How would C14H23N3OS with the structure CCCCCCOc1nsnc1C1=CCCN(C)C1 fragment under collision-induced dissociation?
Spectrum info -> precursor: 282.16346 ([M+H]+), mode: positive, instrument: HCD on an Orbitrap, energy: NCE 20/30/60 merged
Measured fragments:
strong (>30%): 44.04944 [C2H6N+] 282.16390 [C14H24N3OS+]
medium (5-30%): 198.06974 [C8H12N3OS+]
weak (<5%): 239.12184 [C12H19N2OS+]
